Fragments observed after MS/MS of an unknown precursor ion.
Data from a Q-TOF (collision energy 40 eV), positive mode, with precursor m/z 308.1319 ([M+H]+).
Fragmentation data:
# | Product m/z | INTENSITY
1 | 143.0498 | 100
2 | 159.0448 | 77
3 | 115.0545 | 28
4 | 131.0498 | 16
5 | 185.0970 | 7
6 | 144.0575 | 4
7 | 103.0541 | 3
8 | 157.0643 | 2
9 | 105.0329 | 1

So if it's [M+H]+, the molecule itself is 308.1319 - 1.0073 = 307.1246 Da.
Formula: C16H21NO3S, +1.3 ppm, RDBE 7 (one of 32 candidates at 10 ppm).
Which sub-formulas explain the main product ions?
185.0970 C13H13O+, loss of C3H9NO2S
144.0575 C10H8O+, loss of C6H14NO2S
143.0498 C10H7O+, loss of C6H15NO2S
115.0545 C9H7+, loss of C7H15NO3S
With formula C16H21NO3S, the structure that explains the spectrum is CCCOc1ccc(S(=O)(=O)NC(C)C)c2ccccc12.
